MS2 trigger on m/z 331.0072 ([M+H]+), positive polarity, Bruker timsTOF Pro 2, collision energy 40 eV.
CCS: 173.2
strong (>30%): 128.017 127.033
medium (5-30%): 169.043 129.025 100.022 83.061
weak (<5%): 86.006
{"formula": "C13H12Cl2N2O2S", "smiles": "CC(=O)N(C)c1nc(COc2ccc(Cl)c(Cl)c2)cs1"}
